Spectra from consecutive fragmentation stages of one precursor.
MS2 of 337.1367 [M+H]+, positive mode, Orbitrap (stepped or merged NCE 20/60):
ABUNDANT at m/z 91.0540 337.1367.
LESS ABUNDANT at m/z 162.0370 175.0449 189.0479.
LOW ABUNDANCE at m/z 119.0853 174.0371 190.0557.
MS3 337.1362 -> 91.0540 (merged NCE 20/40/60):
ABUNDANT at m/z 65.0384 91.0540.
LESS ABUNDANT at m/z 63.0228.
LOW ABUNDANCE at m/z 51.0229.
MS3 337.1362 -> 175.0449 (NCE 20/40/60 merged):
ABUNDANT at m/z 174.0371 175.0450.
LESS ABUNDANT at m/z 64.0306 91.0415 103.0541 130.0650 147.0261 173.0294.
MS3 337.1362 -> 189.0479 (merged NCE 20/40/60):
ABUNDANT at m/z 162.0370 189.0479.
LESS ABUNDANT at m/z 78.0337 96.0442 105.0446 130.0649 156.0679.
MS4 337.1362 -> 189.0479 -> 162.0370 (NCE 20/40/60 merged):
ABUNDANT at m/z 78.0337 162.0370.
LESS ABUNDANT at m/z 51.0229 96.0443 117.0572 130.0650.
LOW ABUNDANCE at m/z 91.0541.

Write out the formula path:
C20H21N2OS+ -(C13H14N2OS)-> C7H7+
C20H21N2OS+ -(C10H12NO)-> C10H9NS+
C20H21N2OS+ -(C10H12O)-> C10H9N2S+ -(CHN)-> C9H8NS+
{"formula": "C20H20N2OS", "smiles": "CCC(C(=O)NCc1ccnc(-c2cccs2)c1)c1ccccc1"}
